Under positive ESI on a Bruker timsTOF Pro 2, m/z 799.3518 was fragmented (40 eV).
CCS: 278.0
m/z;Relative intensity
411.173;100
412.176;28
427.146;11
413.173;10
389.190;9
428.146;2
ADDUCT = [2M+Na]+
NEUTRAL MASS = 388.1821
FORMULA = C21H28N2O3S
